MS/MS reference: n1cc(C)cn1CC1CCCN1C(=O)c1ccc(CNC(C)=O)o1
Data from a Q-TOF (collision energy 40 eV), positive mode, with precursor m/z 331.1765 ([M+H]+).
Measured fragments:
166.0506=999 "C8H8NO3+"
249.1241=880 "C13H17N2O3+"
96.0445=264 "C5H6NO+"
124.0397=68 "C6H6NO2+"
97.0285=63 "C5H5O2+"
112.0761=57 "C6H10NO+"
81.0334=49 "C5H5O+"
190.0865=46 "C11H12NO2+"
191.0940=40
162.0925=36 "C10H12NO+"
84.0809=35 "C5H10N+"
138.0554=35 "C7H8NO2+"
178.0866=34 "C10H12NO2+"
78.0340=31 "C5H4N+"
109.0286=27 "C6H5O2+"
Collision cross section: 178.3
